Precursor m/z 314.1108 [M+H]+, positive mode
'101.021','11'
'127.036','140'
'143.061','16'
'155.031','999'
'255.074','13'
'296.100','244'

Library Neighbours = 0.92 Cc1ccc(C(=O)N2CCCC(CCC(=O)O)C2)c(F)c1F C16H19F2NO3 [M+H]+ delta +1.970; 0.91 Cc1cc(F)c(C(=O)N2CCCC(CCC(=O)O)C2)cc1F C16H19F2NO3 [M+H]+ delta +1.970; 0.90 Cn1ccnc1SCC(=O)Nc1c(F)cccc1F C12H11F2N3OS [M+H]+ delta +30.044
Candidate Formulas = C17H13F2N3O (+2.7 ppm), C7H14F3N9S (-3.1 ppm), C10H21FN3O3PS (+3.2 ppm), C9H12FN9O3 (-3.8 ppm); 45 CHNOPSFCl formulas within 10 ppm
Formula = C17H13F2N3O
Smiles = Cc1cc(F)c(C(=O)Nc2ccccc2-c2ncc[nH]2)cc1F
Instrument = Bruker timsTOF Pro 2
Collision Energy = 40 eV
Ccs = 170.6
